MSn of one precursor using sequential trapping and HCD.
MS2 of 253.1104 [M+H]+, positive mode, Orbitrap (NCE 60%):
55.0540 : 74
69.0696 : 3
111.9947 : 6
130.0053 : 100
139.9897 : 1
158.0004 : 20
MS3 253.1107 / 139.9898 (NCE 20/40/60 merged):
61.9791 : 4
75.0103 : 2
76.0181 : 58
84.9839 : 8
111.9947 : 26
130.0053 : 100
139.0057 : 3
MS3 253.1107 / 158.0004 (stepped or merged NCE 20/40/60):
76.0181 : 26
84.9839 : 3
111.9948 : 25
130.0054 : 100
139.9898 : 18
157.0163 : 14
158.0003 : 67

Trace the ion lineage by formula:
C13H18ClN2O+, minus C7H15N gives C6H3ClNO+
{"formula": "C13H17ClN2O", "smiles": "CC(NC(=O)c1ncccc1Cl)C1CCCC1"}
